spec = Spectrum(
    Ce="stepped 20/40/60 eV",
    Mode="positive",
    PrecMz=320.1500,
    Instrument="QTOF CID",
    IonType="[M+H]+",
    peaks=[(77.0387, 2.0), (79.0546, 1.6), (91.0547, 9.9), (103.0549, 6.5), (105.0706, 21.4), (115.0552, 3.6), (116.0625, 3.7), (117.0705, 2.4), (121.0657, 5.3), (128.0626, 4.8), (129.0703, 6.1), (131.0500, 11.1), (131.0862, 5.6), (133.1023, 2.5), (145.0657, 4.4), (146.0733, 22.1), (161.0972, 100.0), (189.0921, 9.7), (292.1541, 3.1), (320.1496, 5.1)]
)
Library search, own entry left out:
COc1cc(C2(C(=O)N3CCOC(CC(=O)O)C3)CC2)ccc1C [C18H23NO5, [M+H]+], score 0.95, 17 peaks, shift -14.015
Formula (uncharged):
C17H21NO5
Name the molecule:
4-[1-(3-methoxy-4-methylphenyl)cyclopropanecarbonyl]morpholine-2-carboxylic acid
Annotation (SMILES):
COc1cc(C2(C(=O)N3CCOC(C(=O)O)C3)CC2)ccc1C
